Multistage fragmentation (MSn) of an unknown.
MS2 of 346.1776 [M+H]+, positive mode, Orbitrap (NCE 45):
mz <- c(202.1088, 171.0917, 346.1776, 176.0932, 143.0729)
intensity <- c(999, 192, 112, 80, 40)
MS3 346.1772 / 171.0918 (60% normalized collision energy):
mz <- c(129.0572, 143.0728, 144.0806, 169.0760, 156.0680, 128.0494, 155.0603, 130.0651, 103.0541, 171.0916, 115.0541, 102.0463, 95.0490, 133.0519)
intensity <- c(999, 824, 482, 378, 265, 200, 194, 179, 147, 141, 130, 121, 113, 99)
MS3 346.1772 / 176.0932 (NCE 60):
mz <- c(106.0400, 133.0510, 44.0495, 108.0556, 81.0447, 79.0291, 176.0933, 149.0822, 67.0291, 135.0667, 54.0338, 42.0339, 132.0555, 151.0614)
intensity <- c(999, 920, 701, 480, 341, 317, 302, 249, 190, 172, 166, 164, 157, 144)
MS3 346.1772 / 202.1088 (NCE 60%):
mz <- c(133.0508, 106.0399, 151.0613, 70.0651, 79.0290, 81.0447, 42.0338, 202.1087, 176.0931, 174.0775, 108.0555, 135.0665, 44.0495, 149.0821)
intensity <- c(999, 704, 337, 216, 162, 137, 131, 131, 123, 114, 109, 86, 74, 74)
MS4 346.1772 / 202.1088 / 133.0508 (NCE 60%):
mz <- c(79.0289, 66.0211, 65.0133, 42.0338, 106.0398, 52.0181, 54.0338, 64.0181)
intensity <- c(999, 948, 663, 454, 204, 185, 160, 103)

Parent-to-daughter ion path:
C19H20N7+, minus C8H9N5 gives C11H11N2+
C19H20N7+, minus C11H10N2 gives C8H10N5+
C19H20N7+, minus C9H8N2 gives C10H12N5+, minus C4H7N gives C6H5N4+
- What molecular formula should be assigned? C19H19N7
- Proposed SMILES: Cn1cnc2ncnc(N3CCN(c4ccnc5ccccc45)CC3)c21
